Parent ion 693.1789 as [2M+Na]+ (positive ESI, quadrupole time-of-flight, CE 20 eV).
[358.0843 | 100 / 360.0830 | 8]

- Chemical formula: C15H17N3O4S
- Anyone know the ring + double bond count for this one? 9
